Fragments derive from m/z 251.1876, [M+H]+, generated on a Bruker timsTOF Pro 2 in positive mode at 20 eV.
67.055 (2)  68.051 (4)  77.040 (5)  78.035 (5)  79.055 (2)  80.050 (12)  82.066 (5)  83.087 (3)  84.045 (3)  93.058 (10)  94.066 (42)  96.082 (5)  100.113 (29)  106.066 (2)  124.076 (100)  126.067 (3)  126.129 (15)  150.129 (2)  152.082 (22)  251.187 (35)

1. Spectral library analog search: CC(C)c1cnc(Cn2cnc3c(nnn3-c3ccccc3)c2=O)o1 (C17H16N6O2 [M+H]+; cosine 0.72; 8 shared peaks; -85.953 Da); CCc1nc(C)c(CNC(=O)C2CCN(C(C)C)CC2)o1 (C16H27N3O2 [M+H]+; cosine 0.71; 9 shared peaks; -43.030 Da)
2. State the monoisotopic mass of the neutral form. 250.1794
3. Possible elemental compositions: C10H23FN4O2 (-0.7 ppm), C12H27ClN2O (-3.5 ppm), C13H22N4O (+3.8 ppm), C12H26O5 (+9.2 ppm), C10H26N4OS (-9.6 ppm); 6 CHNOPSFCl formulas within 10 ppm
4. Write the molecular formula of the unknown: C13H22N4O
5. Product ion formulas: 152.082 C7H10N3O+; 126.129 C8H16N+; 100.113 C6H14N+; 96.082 C6H10N+; 82.066 C5H8N+
6. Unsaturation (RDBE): 5
7. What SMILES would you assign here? CC(NC1CCCCC1)c1cn(C2COC2)nn1
